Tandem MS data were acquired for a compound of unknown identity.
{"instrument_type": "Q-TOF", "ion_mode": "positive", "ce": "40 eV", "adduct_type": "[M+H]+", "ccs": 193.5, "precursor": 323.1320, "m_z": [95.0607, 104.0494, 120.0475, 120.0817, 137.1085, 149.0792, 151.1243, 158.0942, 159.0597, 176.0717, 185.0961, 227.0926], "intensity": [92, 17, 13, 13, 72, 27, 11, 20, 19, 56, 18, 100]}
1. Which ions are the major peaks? 227.0926 C12H11N4O+; 176.0717 C10H10NO2+; 104.0494 C7H6N+; 95.0607 C5H7N2+
2. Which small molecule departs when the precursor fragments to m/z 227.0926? C3H6F2O
3. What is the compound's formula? C15H16F2N4O2
4. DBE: 9
5. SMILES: c1cc(NC(=O)CC)cc(C(=O)Nc2c(C(F)F)n[nH]c2C)c1
